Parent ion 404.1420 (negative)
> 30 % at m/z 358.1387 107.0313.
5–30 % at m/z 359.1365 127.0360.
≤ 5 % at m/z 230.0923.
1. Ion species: [M+HCOO]-
2. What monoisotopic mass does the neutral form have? 359.1445
3. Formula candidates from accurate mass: C19H19F2N3O2 (-2.0 ppm), C14H25N5O2S2 (-3.3 ppm), C10H22FN5O8 (-4.0 ppm), C25H17N3 (+4.3 ppm), C13H25Cl2F2N5 (-4.8 ppm); 70 CHNOPSFCl formulas within 10 ppm
4. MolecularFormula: C19H19F2N3O2
5. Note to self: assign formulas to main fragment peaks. 358.1387 C19H18F2N3O2-, 230.0923 C12H12N3O2-, 127.0360 C7H5F2-
6. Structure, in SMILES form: O=C1CC(CNC(=O)c2cc(C)c(F)cc2F)C(c2ccncc2)N1C
7. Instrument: Bruker timsTOF Pro 2
8. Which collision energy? stepped 20/40/60 eV
9. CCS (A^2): 190.2
